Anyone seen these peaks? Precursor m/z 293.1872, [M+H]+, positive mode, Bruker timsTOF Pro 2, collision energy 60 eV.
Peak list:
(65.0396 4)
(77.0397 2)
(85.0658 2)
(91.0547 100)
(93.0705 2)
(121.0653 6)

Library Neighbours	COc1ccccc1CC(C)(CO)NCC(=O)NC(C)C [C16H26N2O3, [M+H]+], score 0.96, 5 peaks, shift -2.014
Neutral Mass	292.1787
Formula	C16H24N2O3
Fragments	121.0653 C8H9O+; 91.0547 C7H7+; 65.0396 C5H5+
Diagnostic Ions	91.0547 = benzyl/tropylium; 77.0397 = phenyl
Smiles	COc1ccccc1CN(C)C(=O)C1(OC)CCNCC1
